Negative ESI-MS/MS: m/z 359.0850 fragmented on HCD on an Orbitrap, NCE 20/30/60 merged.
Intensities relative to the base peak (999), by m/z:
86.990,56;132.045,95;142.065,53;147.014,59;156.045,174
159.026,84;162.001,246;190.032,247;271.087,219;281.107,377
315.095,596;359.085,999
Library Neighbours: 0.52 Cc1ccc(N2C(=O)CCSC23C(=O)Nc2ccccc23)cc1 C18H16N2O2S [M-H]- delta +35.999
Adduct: [M-H]-
Neutral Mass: 360.0932
Formula: C21H16N2O2S
Fragments: 315.095 C20H15N2S-; 281.107 C20H13N2-; 271.087 C18H11N2O-; 190.032 C10H8NOS-; 162.001 C8H4NOS-; 159.026 C10H7S-; 147.014 C8H5NS-; 132.045 C8H6NO-
Smiles: CC1SC2(C(=O)Nc3ccccc32)N(c2ccc3ccccc3c2)C1=O
Name: 5'-methyl-3'-(2-naphthyl)-1,3-dihydrospiro(2H-indole-3,2'-[1,3]-thiazolidine)-2,4'-dione
